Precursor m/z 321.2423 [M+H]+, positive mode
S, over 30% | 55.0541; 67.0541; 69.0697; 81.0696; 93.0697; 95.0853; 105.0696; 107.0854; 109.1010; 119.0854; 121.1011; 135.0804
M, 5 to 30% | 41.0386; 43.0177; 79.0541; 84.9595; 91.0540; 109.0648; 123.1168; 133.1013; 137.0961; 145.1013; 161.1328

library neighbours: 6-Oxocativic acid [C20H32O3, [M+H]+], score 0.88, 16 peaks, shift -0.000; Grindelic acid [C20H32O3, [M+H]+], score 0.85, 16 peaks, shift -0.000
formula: C20H32O3
fragments: 109.1010 C8H13+, 81.0696 C6H9+, 69.0697 C5H9+
class: Lipids and lipid-like molecules > Prenol lipids > Diterpenoids
groups: carboxylic acid; ketone
smiles: CC1=C(CCC(C)CC(=O)O)C2(C)CCCC(C)(C)C2CC1=O
instrument: Orbitrap ID-X
collision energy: NCE 60
